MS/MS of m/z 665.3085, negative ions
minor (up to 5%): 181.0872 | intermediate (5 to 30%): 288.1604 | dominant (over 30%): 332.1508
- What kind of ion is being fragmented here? [2M-H]-
- Neutral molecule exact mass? 333.1576
- Neutral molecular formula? C18H23NO5
- Exercise: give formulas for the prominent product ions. 332.1508 C18H22NO5-; 288.1604 C17H22NO3-
- What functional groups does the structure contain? carboxylic acid; amide; benzene ring
- Canonical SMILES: O=C(O)CC1(CC(=O)Nc2cccc3c2OCCO3)CCCCC1
- Instrument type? Bruker timsTOF Pro 2
- CE: 40 eV
- CCS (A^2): 250.5
